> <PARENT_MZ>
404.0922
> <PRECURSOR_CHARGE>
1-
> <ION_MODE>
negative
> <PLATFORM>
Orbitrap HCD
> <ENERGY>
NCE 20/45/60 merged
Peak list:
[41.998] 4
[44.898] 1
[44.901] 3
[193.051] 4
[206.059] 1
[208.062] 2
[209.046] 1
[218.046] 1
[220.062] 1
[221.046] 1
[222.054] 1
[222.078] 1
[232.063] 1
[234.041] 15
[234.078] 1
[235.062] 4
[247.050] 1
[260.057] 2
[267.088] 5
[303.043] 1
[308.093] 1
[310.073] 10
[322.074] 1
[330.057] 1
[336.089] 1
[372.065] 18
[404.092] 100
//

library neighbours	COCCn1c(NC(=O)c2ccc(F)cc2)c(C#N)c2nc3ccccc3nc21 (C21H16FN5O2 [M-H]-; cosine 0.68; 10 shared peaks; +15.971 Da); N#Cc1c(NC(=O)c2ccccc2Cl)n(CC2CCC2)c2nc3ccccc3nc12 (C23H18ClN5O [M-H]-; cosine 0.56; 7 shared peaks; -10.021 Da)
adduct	[M-H]-
neutral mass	405.0993
formula	C21H16ClN5O2
precursor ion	C21H15ClN5O2-
fragments	372.065 C20H11ClN5O-; 310.073 C18H8N5O-; 267.088 C14H11N4O2-; 235.062 C13H7N4O-; 234.041 C12H4N5O-; 193.051 C11H5N4-; 41.998 CNO-
groups	amide, methoxy, nitrile, benzene ring, aryl chloride
smiles	c1(C#N)c(NC(=O)c2ccccc2Cl)n(CCOC)c2nc3ccccc3nc12
